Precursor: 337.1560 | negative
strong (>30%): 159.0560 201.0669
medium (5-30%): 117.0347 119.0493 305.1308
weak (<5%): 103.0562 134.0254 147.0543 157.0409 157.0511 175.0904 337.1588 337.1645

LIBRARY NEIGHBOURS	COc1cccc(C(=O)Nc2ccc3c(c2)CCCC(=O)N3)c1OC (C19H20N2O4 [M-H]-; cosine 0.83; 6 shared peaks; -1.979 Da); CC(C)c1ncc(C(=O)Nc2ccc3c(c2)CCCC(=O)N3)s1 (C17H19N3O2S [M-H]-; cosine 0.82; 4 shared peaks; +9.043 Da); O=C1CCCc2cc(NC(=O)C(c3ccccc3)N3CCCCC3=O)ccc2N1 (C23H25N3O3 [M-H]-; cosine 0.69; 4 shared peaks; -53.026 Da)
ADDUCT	[M-H]-
CANDIDATE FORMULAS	C20H22N2O3 (+0.7 ppm), C15H25F3N2OS (-2.0 ppm), C15H31ClN2S2 (+4.6 ppm), C10H23ClF4N6 (+7.1 ppm), C17H26N2O3S (-9.3 ppm); 44 CHNOPSFCl formulas within 10 ppm
FORMULA	C20H22N2O3
SMILES	COC(C)(C(=O)Nc1ccc2c(c1)CCCC(=O)N2)c1ccccc1
INSTRUMENT	Bruker timsTOF Pro 2
COLLISION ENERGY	40 eV
CCS	190.5
